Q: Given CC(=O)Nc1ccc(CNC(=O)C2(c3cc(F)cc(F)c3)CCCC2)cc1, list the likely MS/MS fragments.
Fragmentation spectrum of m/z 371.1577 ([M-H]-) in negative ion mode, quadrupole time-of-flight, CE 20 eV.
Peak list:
pk 181.083 999 (C11H11F2-)
pk 189.067 61 (C10H9N2O2-)
pk 224.089 59 (C12H12F2NO-)
pk 371.157 361 (C21H21F2N2O2-)
Collision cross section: 201.1
